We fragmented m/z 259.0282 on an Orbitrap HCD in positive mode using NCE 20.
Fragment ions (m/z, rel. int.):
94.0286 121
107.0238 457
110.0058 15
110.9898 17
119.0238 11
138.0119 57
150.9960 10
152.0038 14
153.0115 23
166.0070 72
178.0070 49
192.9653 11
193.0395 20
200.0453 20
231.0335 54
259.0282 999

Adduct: [M+H]+
Precursor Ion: C11H7N4O2S+
Formula: C11H6N4O2S
Rdbe: 11
Smiles: c1coc(-c2nn3c(-c4ccco4)nnc3s2)c1
Name: 3,6-bis(2-furanyl)-[1,2,4]triazolo[3,4-b][1,3,4]thiadiazole
